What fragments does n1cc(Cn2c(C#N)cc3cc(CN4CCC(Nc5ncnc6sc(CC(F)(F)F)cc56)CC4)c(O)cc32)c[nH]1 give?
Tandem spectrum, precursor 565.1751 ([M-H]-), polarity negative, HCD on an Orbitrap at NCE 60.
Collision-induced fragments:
STRONG (above 30% of base peak): 169.0404 295.0820 315.0882 [C13H14F3N4S-]
MEDIUM (5-30%): 141.0456 [C9H5N2-] 212.0093 [C8H4F2N3S-] 445.1213
WEAK (below 5%): 275.0763 [C13H12FN4S-]
